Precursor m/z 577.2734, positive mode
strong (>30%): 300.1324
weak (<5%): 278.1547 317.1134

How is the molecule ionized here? [2M+Na]+. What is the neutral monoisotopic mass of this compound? 277.1426. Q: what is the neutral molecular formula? C14H19N3O3. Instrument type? Bruker timsTOF Pro 2. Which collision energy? 20/40/60 eV combined. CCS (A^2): 226.7.
